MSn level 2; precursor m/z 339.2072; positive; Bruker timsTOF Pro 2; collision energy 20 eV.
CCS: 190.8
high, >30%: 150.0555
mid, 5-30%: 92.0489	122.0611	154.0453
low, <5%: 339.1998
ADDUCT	[M+H]+
FORMULA	C21H26N2O2
PRECURSOR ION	C21H27N2O2+
FRAGMENTS	150.0555 C8H8NO2+, 122.0611 C7H8NO+, 92.0489 C6H6N+
SMILES	c1ccn(CC(=O)NCC2(c3cccc(C)c3)CCCC2)c(=O)c1C
